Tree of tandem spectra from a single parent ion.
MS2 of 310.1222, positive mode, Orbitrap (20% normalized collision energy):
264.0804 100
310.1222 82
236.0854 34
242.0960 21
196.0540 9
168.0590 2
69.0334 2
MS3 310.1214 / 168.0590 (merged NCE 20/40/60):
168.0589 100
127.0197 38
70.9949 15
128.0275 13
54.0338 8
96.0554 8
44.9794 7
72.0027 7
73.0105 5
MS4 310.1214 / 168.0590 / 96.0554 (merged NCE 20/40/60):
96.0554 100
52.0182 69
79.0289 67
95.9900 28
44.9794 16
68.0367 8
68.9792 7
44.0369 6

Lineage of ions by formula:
C14H20N3O3S+, minus C7H10O3 gives C7H10N3S+, minus C3H4S gives C4H6N3+
adduct	[M+H]+
formula	C14H19N3O3S
smiles	CCOC(=O)C(CC)Sc1ccc(NC(=O)C2CC2)nn1
